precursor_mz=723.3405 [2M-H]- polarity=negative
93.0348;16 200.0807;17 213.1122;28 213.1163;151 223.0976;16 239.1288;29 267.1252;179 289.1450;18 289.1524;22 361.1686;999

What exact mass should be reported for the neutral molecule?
362.1743
What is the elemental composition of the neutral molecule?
C21H22N4O2
Can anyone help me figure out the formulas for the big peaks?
361.1686 C21H21N4O2-, 267.1252 C15H15N4O-, 213.1163 C12H13N4-
Structure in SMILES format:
Cc1ccc(NC(=O)C(C)Oc2ccccc2)c(-c2nc(C3CC3)n[nH]2)c1
Instrument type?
Bruker timsTOF Pro 2
CE:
20/40/60 eV combined
Collision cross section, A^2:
273.8
